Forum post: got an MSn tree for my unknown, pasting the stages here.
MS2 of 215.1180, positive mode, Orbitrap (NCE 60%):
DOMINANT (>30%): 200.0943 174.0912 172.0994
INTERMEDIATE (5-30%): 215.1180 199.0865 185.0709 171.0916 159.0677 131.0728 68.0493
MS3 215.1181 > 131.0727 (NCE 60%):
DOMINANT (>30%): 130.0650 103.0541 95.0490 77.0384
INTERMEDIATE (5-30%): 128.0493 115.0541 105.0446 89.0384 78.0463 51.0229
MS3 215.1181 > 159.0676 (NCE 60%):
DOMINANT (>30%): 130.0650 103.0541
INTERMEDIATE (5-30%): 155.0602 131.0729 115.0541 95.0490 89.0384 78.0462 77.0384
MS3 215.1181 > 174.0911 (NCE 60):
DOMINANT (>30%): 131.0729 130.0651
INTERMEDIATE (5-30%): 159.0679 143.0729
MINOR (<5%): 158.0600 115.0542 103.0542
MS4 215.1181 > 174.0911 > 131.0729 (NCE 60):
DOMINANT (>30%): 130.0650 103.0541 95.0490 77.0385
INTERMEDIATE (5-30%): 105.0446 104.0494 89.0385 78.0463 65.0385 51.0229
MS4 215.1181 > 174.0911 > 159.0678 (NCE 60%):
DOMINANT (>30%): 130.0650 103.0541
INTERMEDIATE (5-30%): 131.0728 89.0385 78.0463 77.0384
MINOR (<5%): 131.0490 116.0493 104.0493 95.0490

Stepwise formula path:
C13H15N2O+ -(C4H6NO)-> C9H9N+
C13H15N2O+ -(C3H6N)-> C10H9NO+
C13H15N2O+ -(C2H3N)-> C11H12NO+ -(C2H3O)-> C9H9N+
C13H15N2O+ -(C2H3N)-> C11H12NO+ -(CH3)-> C10H9NO+
1. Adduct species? [M+H]+
2. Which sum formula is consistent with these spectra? C13H14N2O
3. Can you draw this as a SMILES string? COc1ccc2c3c([nH]c2c1)C(C)=NCC3
4. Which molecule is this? harmaline
